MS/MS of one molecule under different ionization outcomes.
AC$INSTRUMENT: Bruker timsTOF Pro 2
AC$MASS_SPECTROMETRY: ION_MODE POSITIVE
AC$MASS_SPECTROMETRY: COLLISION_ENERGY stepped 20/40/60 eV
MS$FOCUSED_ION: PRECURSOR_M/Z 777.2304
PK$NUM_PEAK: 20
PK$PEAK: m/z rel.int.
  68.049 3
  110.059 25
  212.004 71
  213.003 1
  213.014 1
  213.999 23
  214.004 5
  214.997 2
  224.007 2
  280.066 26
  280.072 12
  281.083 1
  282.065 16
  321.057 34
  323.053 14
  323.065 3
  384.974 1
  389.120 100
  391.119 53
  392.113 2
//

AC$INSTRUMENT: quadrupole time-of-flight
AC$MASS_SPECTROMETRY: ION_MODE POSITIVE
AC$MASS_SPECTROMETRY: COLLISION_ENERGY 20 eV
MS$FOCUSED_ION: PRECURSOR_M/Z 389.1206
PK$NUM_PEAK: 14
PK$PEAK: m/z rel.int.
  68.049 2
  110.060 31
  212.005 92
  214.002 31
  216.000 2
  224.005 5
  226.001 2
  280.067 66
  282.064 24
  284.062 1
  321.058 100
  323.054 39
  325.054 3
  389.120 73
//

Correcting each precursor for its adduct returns 388.1116 from 777.2304 as [2M+H]+; 388.1133 from 389.1206 as [M+H]+.
Formula: C19H21ClN4OS. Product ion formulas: from the [2M+H]+ precursor, 389.120 C19H22ClN4OS+, 321.057 C14H14ClN4OS+, 212.004 C8H7ClN3S+, 110.059 C6H8NO+. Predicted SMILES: Cc1noc(C)c1CSc1nnc(-c2ccccc2Cl)n1C1CCCC1.
